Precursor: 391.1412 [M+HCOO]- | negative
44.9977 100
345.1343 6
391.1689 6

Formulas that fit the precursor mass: C20H18N4O2 (+0.1 ppm), C11H20FN8O2P (-0.3 ppm), C17H24F2O3S (+4.6 ppm); 35 CHNOPSFCl formulas within 5 ppm. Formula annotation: C20H18N4O2. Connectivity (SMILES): Cn1cc(CC(=O)NCc2nc(-c3ccccc3)no2)c2ccccc21. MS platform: Orbitrap ID-X. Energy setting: NCE 15%.
